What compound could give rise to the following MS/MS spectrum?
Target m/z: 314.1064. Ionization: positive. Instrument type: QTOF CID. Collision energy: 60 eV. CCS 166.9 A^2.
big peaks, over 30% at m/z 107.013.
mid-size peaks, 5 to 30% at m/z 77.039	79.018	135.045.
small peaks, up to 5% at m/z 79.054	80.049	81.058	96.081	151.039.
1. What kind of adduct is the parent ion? [M+H]+
2. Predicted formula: C14H19NO5S
3. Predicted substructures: alcohol; sulfonamide; benzene ring; pyrrolidine
4. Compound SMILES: CC1CN(S(=O)(=O)c2ccc3c(c2)OCCO3)CC1CO
